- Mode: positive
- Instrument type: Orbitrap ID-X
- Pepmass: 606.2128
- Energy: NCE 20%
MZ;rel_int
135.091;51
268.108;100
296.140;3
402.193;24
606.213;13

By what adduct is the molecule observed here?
[M+H]+
Deduce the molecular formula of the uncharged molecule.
C32H27F4N5O3
Unsaturation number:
20
Notes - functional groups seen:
amide; benzene ring; pyridine; pyrimidine; trifluoromethyl; aryl fluoride
Which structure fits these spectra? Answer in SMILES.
c1cc(-n2c(C(C)N(Cc3cccnc3)C(=O)Cc3ccc(F)c(C(F)(F)F)c3)nc3ncccc3c2=O)ccc1OCC
